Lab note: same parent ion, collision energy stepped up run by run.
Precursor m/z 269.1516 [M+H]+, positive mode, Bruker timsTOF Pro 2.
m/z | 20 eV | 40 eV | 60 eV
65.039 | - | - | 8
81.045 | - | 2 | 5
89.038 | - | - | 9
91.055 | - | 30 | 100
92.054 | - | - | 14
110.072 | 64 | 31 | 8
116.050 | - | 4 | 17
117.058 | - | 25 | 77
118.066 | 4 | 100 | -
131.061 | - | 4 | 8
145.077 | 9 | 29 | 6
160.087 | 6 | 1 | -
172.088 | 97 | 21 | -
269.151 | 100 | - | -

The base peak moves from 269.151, C14H17N6+, at the lowest energy to 91.055, C7H7+, at the highest.
{"fragments": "172.088 C10H10N3+; 118.066 C8H8N+; 117.058 C8H7N+; 116.050 C8H6N+; 110.072 C5H8N3+; 91.055 C7H7+", "formula": "C14H16N6", "name": "1-methyl-N-{[3-methyl-4-(1H-1,2,4-triazol-1-yl)phenyl]methyl}-1H-pyrazol-3-amine", "smiles": "Cc1cc(CNc2ccn(C)n2)ccc1-n1cncn1"}
